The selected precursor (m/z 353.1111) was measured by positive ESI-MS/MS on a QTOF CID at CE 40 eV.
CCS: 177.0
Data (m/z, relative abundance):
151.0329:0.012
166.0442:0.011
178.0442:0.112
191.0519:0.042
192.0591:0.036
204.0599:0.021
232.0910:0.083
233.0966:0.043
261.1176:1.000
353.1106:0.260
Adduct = [M+H]+
Formula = C15H20N4O2S2
Name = 2-(1-{5-methylthieno[2,3-d]pyrimidin-4-yl}piperidin-4-yl)-1lambda6,2-thiazolidine-1,1-dione
Smiles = Cc1csc2ncnc(N3CCC(N4CCCS4(=O)=O)CC3)c12
